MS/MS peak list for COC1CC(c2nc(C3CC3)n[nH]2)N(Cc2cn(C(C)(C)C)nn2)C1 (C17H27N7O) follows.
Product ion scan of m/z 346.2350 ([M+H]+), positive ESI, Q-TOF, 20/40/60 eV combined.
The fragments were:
strong (>30%): 237.172 346.235
medium (5-30%): 110.072 121.077 136.088 149.084 153.103 160.088 181.110 205.110 221.141 245.141 262.167 290.173 318.230
CCS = 190.2
